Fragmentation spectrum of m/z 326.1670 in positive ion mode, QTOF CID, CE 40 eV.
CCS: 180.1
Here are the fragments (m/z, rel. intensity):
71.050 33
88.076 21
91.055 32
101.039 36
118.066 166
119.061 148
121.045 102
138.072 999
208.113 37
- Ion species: [M+H]+
- Theoretical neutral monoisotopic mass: 325.1590
- Which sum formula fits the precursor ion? C19H21FN3O+
- Peak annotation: 208.113 C12H15FNO+, 138.072 C8H9FN+, 121.045 C8H6F+, 118.066 C8H8N+, 101.039 C8H5+
- Label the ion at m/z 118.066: C8H8N+
- The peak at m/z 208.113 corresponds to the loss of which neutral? C7H6N2
- Signature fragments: 91.055 = benzyl/tropylium
- State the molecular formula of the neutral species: C19H20FN3O
- Unsaturation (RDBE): 11
- Substructure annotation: amide, benzene ring, imidazole, aryl fluoride
- Best-matching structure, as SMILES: CCCC(=O)NC(Cn1cnc2ccccc21)c1ccc(F)cc1
- Molecule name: N-[2-(1H-1,3-benzodiazol-1-yl)-1-(4-fluorophenyl)ethyl]butanamide
